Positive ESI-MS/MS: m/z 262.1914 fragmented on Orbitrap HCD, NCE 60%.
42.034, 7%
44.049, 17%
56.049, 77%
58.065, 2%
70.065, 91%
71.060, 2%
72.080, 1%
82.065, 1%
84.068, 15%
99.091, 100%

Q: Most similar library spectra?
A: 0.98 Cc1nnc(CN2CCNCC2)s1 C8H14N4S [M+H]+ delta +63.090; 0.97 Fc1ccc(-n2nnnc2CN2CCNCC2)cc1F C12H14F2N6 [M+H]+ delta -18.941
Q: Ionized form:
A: [M+H]+
Q: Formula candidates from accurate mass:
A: C15H23N3O (0.0 ppm), C12H24FN3O2 (-4.3 ppm)
Q: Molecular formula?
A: C15H23N3O
Q: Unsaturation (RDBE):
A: 6
Q: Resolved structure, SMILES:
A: Cc1cc(C)c(NC(=O)CN2CCNCC2)c(C)c1
